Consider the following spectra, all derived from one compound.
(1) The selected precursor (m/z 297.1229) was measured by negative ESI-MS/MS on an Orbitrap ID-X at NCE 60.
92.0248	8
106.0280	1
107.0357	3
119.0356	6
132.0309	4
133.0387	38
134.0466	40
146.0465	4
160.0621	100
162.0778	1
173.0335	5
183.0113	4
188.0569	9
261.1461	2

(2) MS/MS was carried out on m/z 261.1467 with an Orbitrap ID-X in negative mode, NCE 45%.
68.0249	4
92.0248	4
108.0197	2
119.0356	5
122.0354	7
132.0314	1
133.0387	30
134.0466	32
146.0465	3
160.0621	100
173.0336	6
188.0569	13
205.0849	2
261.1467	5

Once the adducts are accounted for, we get 262.1535 from 297.1229 as [M+Cl]-, 262.1540 from 261.1467 as [M-H]-.
Question: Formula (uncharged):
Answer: C12H18N6O
Question: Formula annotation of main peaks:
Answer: from the [M-H]- precursor, 188.0569 C8H6N5O-; 173.0336 C7H3N5O-; 160.0621 C7H6N5-; 134.0466 C5H4N5-; 133.0387 C5H3N5-
Question: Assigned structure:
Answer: CC(Nc1ncnc2nc[nH]c12)C(=O)NC(C)(C)C
